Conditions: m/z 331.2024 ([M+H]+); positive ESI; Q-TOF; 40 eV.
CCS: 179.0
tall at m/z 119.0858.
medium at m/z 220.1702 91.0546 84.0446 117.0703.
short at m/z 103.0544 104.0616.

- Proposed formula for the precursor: C19H27N2O3+
- m/z 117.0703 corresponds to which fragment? C9H9+
- Neutral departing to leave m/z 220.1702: C5H5NO2
- Provide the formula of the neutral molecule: C19H26N2O3
- IHD? 8
- In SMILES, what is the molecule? Cc1ccc(CCN(CC2CCCO2)C(=O)C2CCC(=O)N2)cc1
